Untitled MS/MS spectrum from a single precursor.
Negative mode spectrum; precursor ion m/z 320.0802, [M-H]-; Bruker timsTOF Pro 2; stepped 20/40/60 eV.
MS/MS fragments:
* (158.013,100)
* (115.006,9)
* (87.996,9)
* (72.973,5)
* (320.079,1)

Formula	C15H16ClN3O3
Smiles	Cn1ncc(Cl)c1C(=O)NCC(C)(C(=O)O)c1ccccc1
